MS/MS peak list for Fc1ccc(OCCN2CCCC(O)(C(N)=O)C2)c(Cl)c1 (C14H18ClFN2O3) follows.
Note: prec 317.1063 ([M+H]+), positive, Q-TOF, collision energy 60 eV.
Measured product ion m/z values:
70.065 138 (C4H8N+); 80.050 404 (C5H6N+); 82.066 999 (C5H8N+); 84.081 51 (C5H10N+); 96.081 169 (C6H10N+); 98.060 283 (C5H8NO+); 98.097 77 (C6H12N+); 99.068 134 (C5H9NO+); 100.076 215 (C5H10NO+); 108.081 206 (C7H10N+); 109.047 189 (C7H6F+); 110.061 515; 110.097 285 (C7H12N+); 111.056 54; 112.076 144 (C6H10NO+); 125.072 64; 126.079 128 (C6H10N2O+); 126.092 161 (C7H12NO+); 128.991 49 (C6H3ClF+); 138.048 113
Collision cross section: 168.8
